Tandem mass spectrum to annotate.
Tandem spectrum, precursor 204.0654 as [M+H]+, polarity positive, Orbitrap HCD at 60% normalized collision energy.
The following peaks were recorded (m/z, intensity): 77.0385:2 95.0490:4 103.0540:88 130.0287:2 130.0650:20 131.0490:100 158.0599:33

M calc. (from [M+H]+): 204.0654 - 1.0073 = 203.0581 Da
4 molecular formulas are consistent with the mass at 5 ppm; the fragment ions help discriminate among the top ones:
C9H11F2NS +0.5 ppm, 36%
C11H9NO3 -0.6 ppm, 100%
C6H10ClN5O +3.6 ppm, 2%
C5H10N5O2P +4.5 ppm, 50%
Highest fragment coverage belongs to C11H9NO3, which deviates by -0.6 ppm and has RDBE 8.
Diagnostic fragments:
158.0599 C10H8NO+, loss of formic acid (or H2O + CO) (CH2O2)
130.0650 C9H8N+, loss of C2H2O3
Fragments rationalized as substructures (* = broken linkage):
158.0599 *Cc1cc2ccccc2c(=O)[nH]1
The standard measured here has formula C11H9NO3 and structure O=C(O)Cc1cc2ccccc2c(=O)[nH]1.
